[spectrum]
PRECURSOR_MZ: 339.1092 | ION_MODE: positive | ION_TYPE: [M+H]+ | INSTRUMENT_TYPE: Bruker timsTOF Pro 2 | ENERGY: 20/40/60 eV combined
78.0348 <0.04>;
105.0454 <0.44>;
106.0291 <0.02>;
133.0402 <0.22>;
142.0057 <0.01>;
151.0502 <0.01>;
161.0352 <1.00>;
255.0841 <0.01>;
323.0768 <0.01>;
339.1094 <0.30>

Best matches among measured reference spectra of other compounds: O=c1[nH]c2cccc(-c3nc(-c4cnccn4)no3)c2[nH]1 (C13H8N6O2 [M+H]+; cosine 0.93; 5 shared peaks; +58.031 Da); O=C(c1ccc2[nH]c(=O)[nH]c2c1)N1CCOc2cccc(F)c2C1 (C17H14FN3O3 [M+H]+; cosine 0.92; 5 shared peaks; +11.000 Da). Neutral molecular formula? C17H14N4O4. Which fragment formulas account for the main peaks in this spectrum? 161.0352 C8H5N2O2+, 133.0402 C7H5N2O+, 105.0454 C6H5N2+. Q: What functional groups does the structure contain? methoxy, benzene ring, imidazole. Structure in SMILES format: COc1ccc(-c2noc(-c3cccc4[nH]c(=O)[nH]c34)n2)cc1OC.
